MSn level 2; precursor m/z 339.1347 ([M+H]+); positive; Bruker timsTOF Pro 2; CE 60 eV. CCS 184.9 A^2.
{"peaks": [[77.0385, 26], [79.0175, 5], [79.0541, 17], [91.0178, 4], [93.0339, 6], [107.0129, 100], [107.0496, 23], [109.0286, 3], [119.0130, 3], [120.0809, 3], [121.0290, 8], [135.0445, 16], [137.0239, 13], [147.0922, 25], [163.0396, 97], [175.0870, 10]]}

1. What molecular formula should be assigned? C19H18N2O4
2. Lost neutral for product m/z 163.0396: C10H12N2O
3. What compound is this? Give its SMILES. CN1C(=O)CCc2cc(NC(=O)c3cccc4c3OCCO4)ccc21
